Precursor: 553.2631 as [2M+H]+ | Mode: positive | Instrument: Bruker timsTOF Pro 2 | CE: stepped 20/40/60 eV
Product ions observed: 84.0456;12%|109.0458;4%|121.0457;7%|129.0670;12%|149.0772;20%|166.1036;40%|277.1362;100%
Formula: C15H17FN2O2
Groups: amide, lactam, benzene ring, aryl fluoride
Smiles: O=C1CCC(C(=O)NCC2(c3ccc(F)cc3)CC2)N1
Name: N-{[1-(4-fluorophenyl)cyclopropyl]methyl}-5-oxopyrrolidine-2-carboxamide
